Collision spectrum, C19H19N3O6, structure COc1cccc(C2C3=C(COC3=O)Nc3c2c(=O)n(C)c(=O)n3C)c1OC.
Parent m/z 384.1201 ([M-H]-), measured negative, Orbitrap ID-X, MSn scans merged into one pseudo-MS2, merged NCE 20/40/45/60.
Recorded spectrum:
MID (5-30%): m/z 41.9982 [CNO-],78.0346,89.0142 [C5HN2-],90.0220 [C5H2N2-],106.0295,115.0298,158.0353 [C8H4N3O-],163.0505 [C8H7N2O2-],187.0379,192.0767 [C9H10N3O2-]
HIGH (above 30% of base peak): m/z 133.0402 [C7H5N2O-],135.0559 [C7H7N2O-],190.0612 [C9H8N3O2-],202.0613 [C10H8N3O2-],246.0506 [C11H8N3O4-],384.1175 [C19H18N3O6-]
